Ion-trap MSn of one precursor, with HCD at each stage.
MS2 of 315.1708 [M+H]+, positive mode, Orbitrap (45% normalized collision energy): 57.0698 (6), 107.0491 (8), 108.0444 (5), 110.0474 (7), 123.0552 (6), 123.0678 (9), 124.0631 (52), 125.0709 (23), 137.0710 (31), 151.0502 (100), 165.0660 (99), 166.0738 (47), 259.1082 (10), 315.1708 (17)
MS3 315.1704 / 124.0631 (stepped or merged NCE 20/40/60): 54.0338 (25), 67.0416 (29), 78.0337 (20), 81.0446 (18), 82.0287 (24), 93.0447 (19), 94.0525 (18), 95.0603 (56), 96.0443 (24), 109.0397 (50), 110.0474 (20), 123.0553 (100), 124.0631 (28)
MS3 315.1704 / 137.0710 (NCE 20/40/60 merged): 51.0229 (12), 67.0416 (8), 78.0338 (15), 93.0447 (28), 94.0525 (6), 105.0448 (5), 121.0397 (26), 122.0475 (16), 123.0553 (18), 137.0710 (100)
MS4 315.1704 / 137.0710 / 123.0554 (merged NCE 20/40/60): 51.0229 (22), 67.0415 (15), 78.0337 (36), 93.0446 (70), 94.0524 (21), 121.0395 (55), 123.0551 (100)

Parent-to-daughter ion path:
C18H23N2O3+, minus C12H15O2 gives C6H8N2O+
C18H23N2O3+, minus C11H14O2 gives C7H9N2O+, minus CH2 gives C6H7N2O+
1. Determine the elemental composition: C18H22N2O3
2. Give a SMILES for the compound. COc1ccc(NC(=O)COc2ccc(C(C)(C)C)cc2)cn1
